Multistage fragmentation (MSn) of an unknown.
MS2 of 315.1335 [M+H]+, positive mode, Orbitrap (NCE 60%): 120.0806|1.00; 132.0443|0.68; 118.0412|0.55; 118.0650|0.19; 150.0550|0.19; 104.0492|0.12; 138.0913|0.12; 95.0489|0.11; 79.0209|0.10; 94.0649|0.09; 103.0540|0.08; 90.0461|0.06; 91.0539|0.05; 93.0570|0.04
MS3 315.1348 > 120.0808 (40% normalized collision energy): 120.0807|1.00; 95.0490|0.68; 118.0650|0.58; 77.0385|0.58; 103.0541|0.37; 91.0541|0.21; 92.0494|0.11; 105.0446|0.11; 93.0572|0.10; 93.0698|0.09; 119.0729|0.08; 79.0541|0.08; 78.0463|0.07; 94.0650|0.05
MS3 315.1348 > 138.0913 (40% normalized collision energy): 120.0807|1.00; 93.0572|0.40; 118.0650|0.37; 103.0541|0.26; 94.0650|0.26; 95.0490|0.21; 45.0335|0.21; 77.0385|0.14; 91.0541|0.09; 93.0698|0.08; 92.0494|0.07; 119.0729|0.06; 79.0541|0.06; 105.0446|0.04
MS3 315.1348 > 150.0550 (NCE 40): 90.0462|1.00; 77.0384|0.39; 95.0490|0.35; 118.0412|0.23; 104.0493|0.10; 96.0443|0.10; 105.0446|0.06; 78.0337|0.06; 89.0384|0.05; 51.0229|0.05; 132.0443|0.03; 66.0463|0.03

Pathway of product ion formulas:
C17H19N2O4+ -(C9H9NO4)-> C8H10N+
C17H19N2O4+ -(C9H7NO3)-> C8H12NO+
C17H19N2O4+ -(C9H11NO2)-> C8H8NO2+
Question: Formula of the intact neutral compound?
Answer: C17H18N2O4
Question: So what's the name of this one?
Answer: HPOB
Question: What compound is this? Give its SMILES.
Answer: O=C(NO)c1ccc(CC(=O)N(CCO)c2ccccc2)cc1
